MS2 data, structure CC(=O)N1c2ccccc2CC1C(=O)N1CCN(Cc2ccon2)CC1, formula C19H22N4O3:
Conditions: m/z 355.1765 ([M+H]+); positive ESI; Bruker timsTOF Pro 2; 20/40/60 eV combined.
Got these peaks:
[mz=91.0549, relInt=5; mz=99.0923, relInt=2; mz=118.0660, relInt=100; mz=160.0761, relInt=25; mz=168.1137, relInt=6; mz=188.0710, relInt=18; mz=355.1771, relInt=6]
